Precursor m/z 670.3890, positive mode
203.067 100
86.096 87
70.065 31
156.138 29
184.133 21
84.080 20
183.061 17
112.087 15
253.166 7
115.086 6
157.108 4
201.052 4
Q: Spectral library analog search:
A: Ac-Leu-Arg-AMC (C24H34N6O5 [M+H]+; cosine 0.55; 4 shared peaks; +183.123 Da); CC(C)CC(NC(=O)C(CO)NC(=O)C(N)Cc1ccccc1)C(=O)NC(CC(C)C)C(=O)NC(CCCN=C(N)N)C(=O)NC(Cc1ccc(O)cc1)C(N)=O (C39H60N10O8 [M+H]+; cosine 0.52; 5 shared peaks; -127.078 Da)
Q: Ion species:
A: [M+H]+
Q: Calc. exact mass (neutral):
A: 669.3814
Q: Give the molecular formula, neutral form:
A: C35H49F2N7O4
Q: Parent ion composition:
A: C35H50F2N7O4+
Q: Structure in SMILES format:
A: CCC(CC)(NC(=O)C(C)C)C(=O)NC(CCCN=C(N)N)C(=O)NC1(C(=O)NC(c2ccc(F)cc2)c2ccc(F)cc2)CCCC1
Q: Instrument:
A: Orbitrap ID-X
Q: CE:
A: merged NCE 20/45/60
